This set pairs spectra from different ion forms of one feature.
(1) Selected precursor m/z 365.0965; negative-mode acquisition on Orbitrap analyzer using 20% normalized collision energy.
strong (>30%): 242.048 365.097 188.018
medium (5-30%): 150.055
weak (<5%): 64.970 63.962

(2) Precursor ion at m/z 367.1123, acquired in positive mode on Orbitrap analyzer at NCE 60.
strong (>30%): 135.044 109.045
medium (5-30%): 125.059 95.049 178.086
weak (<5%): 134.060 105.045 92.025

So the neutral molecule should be 366.1038 from 365.0965 as [M-H]-; 366.1050 from 367.1123 as [M+H]+.
Question: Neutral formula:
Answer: C17H19FN2O4S
Question: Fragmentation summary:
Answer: from the [M-H]- precursor, 242.048 C10H12NO4S-, 64.970 HO2S-
Question: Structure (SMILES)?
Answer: COc1cccc(C(=O)NCCS(=O)(=O)NCc2ccc(F)cc2)c1
